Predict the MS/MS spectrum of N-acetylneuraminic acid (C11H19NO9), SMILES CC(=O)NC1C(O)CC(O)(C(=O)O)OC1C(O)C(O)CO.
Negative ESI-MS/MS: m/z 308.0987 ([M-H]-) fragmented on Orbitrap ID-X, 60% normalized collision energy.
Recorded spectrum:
  41.003 5 <C2HO->
  59.013 6 <C2H3O2->
  71.050 4 <C4H7O->
  87.008 100 <C3H3O3->
  98.060 37 <C5H8NO->
  100.040 3
